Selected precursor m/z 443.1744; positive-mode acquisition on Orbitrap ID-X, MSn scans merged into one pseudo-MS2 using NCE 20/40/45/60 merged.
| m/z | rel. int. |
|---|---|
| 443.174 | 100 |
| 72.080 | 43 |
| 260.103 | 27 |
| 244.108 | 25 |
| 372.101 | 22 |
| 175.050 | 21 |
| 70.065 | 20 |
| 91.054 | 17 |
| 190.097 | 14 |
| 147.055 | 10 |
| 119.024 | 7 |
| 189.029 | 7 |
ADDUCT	[M+H]+
NEUTRAL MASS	442.1675
FORMULA	C22H26N4O4S
PRECURSOR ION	C22H27N4O4S+
NEUTRAL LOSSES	C4H9N (pyrrolidine) to 372.101
DIAGNOSTIC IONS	91.054 = benzyl/tropylium; 70.065 = pyrrolinium (proline/pyrrolidine immonium)
NAME	2-METHYL-N-(3-PHENYLPROPYL)-5-[4-(PYRROLIDINE-1-CARBONYL)-1H-PYRAZOL-5-YL]FURAN-3-SULFONAMIDE
SMILES	Cc1oc(-c2[nH]ncc2C(=O)N2CCCC2)cc1S(=O)(=O)NCCCc1ccccc1
